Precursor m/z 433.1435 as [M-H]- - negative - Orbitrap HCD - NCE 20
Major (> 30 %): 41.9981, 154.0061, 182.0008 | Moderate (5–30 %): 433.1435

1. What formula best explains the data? C21H24ClFN4O3
2. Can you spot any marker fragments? 41.9981 = cyanate
3. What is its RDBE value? 11
4. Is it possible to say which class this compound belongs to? Benzenoids > Benzene and substituted derivatives > N-phenylureas
5. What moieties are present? amide, tertiary amine, urea, benzene ring, piperazine, aryl fluoride, aryl chloride
6. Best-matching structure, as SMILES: CC1CN(Cc2ccc(F)cc2)CCN1C(=O)COc1ccc(Cl)cc1NC(N)=O
